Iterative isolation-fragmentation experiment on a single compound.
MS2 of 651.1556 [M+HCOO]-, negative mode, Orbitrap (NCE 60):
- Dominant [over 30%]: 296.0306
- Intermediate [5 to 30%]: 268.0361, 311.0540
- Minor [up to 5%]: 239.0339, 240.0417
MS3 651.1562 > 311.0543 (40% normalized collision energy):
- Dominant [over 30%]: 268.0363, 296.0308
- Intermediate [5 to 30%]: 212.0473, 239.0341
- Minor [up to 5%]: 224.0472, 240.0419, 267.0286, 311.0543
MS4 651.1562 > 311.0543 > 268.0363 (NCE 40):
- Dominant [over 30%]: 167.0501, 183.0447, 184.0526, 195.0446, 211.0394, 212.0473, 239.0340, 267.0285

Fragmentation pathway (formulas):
C29H31O17- -(C12H20O11)-> C17H11O6- -(C2H3O)-> C15H8O5-
FORMULA: C28H30O15
SMILES: O1COc2cc(-c3coc4cc(OC5OC(COC6OCC(O)(CO)C6O)C(O)C(O)C5O)c(OC)cc4c3=O)ccc21
